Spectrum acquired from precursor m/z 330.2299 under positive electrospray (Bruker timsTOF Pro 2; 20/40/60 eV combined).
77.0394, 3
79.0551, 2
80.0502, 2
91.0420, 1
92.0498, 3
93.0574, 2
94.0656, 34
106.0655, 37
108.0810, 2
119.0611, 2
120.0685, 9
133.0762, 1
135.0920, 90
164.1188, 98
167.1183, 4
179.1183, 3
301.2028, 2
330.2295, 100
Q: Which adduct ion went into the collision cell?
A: [M+H]+
Q: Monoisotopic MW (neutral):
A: 329.2216
Q: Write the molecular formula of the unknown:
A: C18H27N5O
Q: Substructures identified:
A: secondary amine; pyridine; pyrazole
Q: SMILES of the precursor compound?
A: CN(C)c1cccc(CNCC2CCCOC2c2ccnn2C)n1
